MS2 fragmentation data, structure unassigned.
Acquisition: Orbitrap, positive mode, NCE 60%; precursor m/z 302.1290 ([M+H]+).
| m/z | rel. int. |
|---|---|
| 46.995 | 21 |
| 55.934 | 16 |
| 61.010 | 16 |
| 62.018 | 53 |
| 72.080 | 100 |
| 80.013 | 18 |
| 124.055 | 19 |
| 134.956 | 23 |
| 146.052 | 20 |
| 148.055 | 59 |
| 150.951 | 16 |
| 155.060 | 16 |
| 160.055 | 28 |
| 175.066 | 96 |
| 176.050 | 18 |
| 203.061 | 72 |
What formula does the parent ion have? C16H17FN3O2+. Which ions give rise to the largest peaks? 203.061 C11H8FN2O+, 175.066 C10H8FN2+, 155.060 C10H7N2+, 80.013 C4H2NO+, 72.080 C4H10N+. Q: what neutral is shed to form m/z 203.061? C5H9NO. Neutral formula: C16H16FN3O2. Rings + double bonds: 10. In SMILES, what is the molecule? O=C(Cn1nc(-c2ccccc2F)ccc1=O)N1CCCC1.
